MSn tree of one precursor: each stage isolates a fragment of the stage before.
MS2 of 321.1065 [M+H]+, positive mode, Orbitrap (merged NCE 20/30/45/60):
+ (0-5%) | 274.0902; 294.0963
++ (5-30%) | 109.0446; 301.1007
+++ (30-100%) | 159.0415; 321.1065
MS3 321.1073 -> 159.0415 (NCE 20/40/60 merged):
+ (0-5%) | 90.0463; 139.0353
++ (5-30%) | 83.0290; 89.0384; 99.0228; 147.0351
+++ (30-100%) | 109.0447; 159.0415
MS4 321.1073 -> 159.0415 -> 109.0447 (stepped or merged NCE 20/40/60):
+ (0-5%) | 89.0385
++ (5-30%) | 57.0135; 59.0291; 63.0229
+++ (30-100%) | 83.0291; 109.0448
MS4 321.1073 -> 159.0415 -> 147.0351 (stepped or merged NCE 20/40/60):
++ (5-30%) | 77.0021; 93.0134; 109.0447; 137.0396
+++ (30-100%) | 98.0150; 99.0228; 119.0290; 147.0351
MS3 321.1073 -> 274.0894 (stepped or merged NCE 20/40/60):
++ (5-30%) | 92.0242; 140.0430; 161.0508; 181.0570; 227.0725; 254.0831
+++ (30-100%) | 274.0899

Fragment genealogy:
C14H12F3N6+ -(C6H6N6)-> C8H6F3+ -(CF2)-> C7H6F+
C14H12F3N6+ -(CH2FN)-> C13H10F2N5+
1. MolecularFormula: C14H11F3N6
2. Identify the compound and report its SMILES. FC(F)(F)c1cccc(CNc2cc(-n3cncn3)ncn2)c1
